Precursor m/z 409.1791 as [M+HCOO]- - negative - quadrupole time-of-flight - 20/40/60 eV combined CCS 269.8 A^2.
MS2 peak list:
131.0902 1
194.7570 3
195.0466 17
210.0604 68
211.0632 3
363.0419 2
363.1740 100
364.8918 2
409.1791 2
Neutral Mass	364.1821
Precursor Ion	C20H29N2O5S-
Fragments	363.1740 C19H27N2O3S-; 210.0604 C10H12NO2S-
Neutral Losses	CH2O2 (formic acid from the adduct) to 363.1740
Formula	C19H28N2O3S
Rdbe	7
Groups	amide, sulfonamide, benzene ring, piperidine
Smiles	CCCNC(=O)C1CCN(S(=O)(=O)c2ccc3c(c2)CCCC3)CC1
